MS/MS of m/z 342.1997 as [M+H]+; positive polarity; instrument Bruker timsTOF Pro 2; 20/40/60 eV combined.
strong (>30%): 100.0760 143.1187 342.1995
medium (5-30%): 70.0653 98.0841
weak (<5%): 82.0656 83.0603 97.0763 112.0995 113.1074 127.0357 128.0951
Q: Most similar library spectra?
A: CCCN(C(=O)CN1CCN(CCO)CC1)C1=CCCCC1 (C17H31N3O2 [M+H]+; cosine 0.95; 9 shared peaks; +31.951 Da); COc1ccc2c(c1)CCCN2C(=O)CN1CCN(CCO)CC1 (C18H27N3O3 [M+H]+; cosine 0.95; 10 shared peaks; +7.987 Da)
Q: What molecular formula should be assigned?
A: C17H25F2N3O2
Q: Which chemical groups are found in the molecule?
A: amide, alcohol, tertiary amine, benzene ring, piperazine, aryl fluoride
Q: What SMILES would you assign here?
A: C(C(=O)NC(C)Cc1c(F)cccc1F)N1CCN(CCO)CC1
